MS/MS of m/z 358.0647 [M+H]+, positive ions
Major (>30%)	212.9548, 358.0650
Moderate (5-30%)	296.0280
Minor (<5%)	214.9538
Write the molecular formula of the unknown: C15H20BrNO4
The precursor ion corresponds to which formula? C15H21BrNO4+
For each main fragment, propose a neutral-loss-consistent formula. 296.0280 C13H15BrNO2+; 212.9548 C8H6BrO2+
To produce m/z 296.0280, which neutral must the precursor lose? C2H6O2
Give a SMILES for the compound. C(O)COC1CCN(C(=O)c2ccc(Br)cc2OC)CC1
Instrument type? Bruker timsTOF Pro 2
Collision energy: 20 eV
Collision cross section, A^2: 176.0
